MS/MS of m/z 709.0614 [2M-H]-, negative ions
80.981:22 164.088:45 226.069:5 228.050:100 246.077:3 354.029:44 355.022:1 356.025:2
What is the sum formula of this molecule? C15H14FNO4S2. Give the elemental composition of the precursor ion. C30H27F2N2O8S4-. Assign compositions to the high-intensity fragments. 228.050 C10H11FNO2S-, 164.088 C10H11FN-. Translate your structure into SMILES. N1(S(=O)(=O)c2cc(C(=O)O)cs2)CCCc2cc(C)cc(F)c21. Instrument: Bruker timsTOF Pro 2. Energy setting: 40 eV. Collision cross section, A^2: 243.7.
